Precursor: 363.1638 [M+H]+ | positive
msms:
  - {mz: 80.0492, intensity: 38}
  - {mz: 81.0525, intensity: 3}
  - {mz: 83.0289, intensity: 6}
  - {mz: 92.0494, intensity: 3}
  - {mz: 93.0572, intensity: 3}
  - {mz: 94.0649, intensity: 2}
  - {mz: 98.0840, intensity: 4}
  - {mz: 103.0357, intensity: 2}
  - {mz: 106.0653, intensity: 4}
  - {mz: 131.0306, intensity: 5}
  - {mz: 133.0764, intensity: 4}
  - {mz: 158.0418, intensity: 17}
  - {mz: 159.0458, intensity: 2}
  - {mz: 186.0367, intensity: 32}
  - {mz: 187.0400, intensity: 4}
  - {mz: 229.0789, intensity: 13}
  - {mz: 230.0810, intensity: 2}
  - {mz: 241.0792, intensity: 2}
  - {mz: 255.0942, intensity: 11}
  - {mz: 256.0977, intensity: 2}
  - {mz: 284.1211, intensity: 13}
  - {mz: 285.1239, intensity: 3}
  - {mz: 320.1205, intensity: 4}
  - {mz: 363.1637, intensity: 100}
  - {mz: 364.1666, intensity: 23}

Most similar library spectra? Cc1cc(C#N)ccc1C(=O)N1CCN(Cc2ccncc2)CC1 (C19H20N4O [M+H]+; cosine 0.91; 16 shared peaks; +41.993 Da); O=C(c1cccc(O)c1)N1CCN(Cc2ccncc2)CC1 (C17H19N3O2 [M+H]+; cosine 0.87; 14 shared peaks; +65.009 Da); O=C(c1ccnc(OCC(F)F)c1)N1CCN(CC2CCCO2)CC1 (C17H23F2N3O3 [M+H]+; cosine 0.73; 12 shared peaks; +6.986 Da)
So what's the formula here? C18H20F2N4O2
Structure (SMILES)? O=C(c1ccnc(OCC(F)F)c1)N1CCN(Cc2ccncc2)CC1
Instrument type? Bruker timsTOF Pro 2
Energy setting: stepped 20/40/60 eV
Collision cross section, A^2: 178.8
